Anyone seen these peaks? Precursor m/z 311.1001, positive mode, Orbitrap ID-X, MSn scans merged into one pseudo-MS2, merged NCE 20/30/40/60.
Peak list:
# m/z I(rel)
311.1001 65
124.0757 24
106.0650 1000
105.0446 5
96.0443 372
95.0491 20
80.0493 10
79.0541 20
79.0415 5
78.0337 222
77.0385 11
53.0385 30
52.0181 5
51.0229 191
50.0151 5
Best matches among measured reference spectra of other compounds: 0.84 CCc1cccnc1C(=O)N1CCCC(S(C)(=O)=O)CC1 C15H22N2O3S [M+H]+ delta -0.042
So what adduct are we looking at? [M+H]+
What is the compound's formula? C15H13F3N2O2
Unsaturation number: 9
Identify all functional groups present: carbamate, benzene ring, pyridine, trifluoromethyl
Best-matching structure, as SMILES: c1(C(F)(F)F)cccc(NC(=O)OCCc2ccccn2)c1
Chemical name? 2-(2-pyridinyl)ethyl 3-(trifluoromethyl)phenylcarbamate
